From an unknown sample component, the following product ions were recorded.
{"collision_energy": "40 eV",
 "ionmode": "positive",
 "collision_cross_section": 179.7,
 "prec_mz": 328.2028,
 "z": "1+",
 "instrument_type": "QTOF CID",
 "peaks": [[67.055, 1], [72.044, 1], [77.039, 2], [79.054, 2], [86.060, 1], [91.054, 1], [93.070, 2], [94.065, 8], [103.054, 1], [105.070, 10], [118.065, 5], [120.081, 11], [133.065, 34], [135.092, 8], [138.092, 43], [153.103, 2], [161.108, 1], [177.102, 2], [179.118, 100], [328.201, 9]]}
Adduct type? [M+H]+
Theoretical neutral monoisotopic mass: 327.1947
Fragmentation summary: 179.118 C10H15N2O+, 138.092 C8H12NO+, 133.065 C9H9O+, 120.081 C8H10N+, 105.070 C8H9+
What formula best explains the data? C19H25N3O2
Which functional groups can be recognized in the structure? amide; alcohol; benzene ring; imidazole
Annotated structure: C1c2nc(C)n(CCO)c2CCC1NC(=O)c1c(C)cccc1C
